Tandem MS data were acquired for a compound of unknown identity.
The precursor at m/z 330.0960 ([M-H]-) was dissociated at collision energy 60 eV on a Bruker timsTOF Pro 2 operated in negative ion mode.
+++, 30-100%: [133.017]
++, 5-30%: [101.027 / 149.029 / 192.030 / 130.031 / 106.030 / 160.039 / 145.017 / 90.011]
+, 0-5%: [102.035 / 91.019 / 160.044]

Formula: C15H16F3NO4
Smiles: O=C(Nc1ccc(C(=O)OC)cc1OCC(F)(F)F)C1CCC1
